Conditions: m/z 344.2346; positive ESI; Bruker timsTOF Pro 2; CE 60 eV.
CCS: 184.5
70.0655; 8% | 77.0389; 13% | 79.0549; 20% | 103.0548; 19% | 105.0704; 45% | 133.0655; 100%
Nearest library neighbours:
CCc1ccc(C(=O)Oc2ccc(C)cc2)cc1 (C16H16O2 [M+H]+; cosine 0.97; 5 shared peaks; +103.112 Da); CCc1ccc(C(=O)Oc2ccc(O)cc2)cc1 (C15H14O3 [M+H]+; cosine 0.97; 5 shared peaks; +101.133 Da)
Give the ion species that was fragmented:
[M+H]+
Anyone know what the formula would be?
C20H29N3O2
Which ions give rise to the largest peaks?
133.0655 C9H9O+, 105.0704 C8H9+, 79.0549 C6H7+
Substructures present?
amide, secondary amine, benzene ring, piperidine, pyrrolidine
Which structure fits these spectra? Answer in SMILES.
CCc1ccc(C(=O)N2CCCC(CNC(=O)C3CCCN3)C2)cc1
